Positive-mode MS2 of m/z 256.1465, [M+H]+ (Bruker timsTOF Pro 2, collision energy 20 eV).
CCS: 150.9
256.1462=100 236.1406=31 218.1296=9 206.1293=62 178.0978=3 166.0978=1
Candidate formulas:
C14H22ClNO (+0.9 ppm), C13H22NO2P (+1.6 ppm), C10H23FNO3P (-2.9 ppm), C11H23ClFNO2 (-3.6 ppm), C12H18FN3O2 (+3.6 ppm); 10 CHNOPSFCl formulas within 10 ppm
Which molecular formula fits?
C12H18FN3O2
Which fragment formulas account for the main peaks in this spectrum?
236.1406 C12H18N3O2+, 206.1293 C11H16N3O+
What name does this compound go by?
[3-fluoro-1-(4-methoxy-6-methylpyrimidin-2-yl)piperidin-3-yl]methanol
SMILES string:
COc1cc(C)nc(N2CCCC(F)(CO)C2)n1
